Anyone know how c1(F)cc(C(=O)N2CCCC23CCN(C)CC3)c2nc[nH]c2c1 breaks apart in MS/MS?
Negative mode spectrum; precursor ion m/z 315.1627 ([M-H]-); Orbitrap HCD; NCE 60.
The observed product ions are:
tall (over 30%): 135.036 [C7H4FN2-] 178.042 | medium (5 to 30%): 134.028 [C7H3FN2-] 204.057 272.120 [C15H15FN3O-] 315.162 [C17H20FN4O-] | short (up to 5%): 41.998 [CNO-] 115.030 [C7H3N2-] 148.044 160.031 [C8H3FN3-] 191.049
